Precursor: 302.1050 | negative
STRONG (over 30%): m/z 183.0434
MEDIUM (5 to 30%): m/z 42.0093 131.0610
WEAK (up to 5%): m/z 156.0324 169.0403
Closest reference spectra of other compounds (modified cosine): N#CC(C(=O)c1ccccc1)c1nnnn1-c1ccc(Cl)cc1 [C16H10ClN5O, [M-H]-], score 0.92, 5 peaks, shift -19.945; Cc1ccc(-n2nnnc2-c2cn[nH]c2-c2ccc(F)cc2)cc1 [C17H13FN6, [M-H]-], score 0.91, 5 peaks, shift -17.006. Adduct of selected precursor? [M-H]-. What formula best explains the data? C17H13N5O. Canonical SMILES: Cc1ccc(-n2nnnc2-c2c[nH]c3ccccc3c2=O)cc1. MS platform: Orbitrap ID-X. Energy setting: NCE 60%.
